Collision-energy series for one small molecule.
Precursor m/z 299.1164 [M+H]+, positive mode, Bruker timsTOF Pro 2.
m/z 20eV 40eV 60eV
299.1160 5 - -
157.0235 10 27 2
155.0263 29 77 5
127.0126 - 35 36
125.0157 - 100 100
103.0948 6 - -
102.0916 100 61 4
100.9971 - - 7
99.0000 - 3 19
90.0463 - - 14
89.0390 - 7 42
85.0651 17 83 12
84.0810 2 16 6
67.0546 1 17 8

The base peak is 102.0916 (C5H12NO+) when the collision energy is low and 125.0157 (C7H6Cl+) when it is high.
FORMULA	C14H19ClN2O3
SMILES	COc1cc(Cl)ccc1CNC(=O)NCC1CCCO1
NAME	1-[(4-chloro-2-methoxyphenyl)methyl]-3-[(oxolan-2-yl)methyl]urea
